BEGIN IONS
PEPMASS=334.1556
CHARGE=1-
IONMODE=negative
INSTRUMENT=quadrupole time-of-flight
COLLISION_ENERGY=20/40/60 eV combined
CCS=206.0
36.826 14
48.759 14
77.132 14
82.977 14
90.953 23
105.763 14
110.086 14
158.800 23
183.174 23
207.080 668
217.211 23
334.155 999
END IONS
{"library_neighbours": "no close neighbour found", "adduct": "[M-H]-", "formula": "C20H21N3O2", "smiles": "CC1(C(=O)Nc2ccc(-c3nc4ccccc4[nH]3)cc2)CCOCC1"}
